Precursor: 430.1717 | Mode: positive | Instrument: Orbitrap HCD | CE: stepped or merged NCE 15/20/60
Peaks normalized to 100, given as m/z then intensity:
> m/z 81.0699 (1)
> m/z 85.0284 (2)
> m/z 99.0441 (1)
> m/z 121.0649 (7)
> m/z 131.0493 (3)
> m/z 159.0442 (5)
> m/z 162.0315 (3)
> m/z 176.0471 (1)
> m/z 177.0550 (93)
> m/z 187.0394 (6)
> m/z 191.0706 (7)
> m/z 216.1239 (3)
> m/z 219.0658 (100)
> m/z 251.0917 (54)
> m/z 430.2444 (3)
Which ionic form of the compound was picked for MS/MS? [M+NH4]+. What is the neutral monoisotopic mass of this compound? 412.1369. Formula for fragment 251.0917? C13H15O5+. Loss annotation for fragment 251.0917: C6H13NO5. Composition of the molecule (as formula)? C19H24O10. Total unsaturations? 8. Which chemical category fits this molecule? Organic oxygen compounds > Organooxygen compounds > Carbohydrates and carbohydrate conjugates. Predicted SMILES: COC(=O)CCc1cc2ccoc2c(OC)c1OC1OC(CO)C(O)C(O)C1O. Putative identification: Cnidioside B methyl ester.
